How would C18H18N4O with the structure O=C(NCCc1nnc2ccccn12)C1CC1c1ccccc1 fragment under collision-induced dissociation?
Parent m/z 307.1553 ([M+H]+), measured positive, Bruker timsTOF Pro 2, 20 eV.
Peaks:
[145.065,69] [C10H9O+] [146.072,213] [C8H8N3+] [163.099,999] [C8H11N4+] [289.145,38] [C18H17N4+] [307.156,562] [C18H19N4O+]
